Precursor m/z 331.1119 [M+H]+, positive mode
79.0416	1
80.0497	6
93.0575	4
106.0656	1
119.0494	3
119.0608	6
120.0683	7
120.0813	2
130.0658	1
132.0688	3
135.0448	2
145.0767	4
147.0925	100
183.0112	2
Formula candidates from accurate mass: C12H21F3N2OS2 (-0.4 ppm), C17H18N2O3S (+2.5 ppm), C15H20FO5P (+4.2 ppm), C11H19N6O2PS (+5.6 ppm); 75 CHNOPSFCl formulas within 10 ppm. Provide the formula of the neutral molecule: C17H18N2O3S. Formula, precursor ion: C17H19N2O3S+. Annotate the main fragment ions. 147.0925 C9H11N2+, 145.0767 C9H9N2+, 120.0683 C7H8N2+, 119.0608 C7H7N2+, 80.0497 C5H6N+. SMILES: O=S(=O)(c1ccc2c(c1)CCO2)N1CCCC1c1ccncc1. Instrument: Bruker timsTOF Pro 2. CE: 40 eV. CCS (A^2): 181.2.
